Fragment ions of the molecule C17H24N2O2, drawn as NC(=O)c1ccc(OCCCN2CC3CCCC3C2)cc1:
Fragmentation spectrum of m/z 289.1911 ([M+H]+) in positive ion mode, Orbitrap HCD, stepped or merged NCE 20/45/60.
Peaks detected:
44.0494 9 = C2H6N+
58.0650 6 = C3H8N+
67.0541 4 = C5H7+
70.0650 3 = C4H8N+
81.0697 9 = C6H9+
95.0854 8 = C7H11+
107.0491 8 = C7H7O+
110.0963 16 = C7H12N+
124.1120 97 = C8H14N+
135.0805 5 = C9H11O+
152.1434 41 = C10H18N+
289.1913 100 = C17H25N2O2+
